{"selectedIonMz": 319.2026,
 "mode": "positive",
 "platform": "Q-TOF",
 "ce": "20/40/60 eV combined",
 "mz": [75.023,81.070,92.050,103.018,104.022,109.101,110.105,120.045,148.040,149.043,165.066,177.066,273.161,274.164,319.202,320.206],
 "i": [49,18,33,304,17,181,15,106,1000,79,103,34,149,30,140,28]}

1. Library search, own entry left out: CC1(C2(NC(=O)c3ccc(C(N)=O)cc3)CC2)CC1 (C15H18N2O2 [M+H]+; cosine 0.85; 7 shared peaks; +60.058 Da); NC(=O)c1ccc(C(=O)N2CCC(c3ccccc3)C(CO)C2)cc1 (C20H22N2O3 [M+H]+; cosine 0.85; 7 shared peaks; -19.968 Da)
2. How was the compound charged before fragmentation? [M+H]+
3. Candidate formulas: C18H26N2O3 (+3.1 ppm), C8H24F2N8O3 (+4.3 ppm), C18H26F4 (-5.5 ppm), C13H24F2N6O (-8.3 ppm), C23H26O (-9.6 ppm); 18 CHNOPSFCl formulas within 10 ppm
4. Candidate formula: C18H26N2O3
5. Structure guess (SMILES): C(N)(=O)c1ccc(C(=O)NC2CC(OCC)C2(CC)CC)cc1
